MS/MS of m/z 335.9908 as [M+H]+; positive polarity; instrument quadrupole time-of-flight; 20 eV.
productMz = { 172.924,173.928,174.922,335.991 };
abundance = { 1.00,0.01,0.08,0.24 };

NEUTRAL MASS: 334.9827
FORMULA: C11H14BrNO4S
RDBE: 5
GROUPS: amide, sulfone, furan, aryl bromide
SMILES: CC1CCN(C(=O)c2coc(Br)c2)CCS1(=O)=O
